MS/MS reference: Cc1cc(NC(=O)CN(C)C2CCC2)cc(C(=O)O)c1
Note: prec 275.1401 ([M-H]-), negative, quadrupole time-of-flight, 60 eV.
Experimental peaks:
> 30 %: 146.0620 [C9H8NO-]	106.0650 [C7H8N-]
5–30 %: 141.1035 [C7H13N2O-]
Collision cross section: 180.2
